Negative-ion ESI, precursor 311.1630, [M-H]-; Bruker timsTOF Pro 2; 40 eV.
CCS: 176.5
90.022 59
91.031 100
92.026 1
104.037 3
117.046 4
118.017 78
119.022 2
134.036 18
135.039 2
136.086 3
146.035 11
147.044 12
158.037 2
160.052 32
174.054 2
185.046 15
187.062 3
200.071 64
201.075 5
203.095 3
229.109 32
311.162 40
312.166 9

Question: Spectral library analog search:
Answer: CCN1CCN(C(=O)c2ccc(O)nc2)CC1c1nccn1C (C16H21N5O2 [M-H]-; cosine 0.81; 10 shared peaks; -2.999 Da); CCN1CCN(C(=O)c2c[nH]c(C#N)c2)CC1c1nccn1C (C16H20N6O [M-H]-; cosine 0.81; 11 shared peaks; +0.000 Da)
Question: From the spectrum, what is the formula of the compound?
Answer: C16H20N6O
Question: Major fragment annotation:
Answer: 229.109 C12H13N4O-, 200.071 C10H8N4O-, 160.052 C8H6N3O-, 91.031 C5H3N2-, 90.022 C5H2N2-
Question: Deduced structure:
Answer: CCN1CCN(C(=O)c2cc(C#N)c[nH]2)CC1c1nccn1C
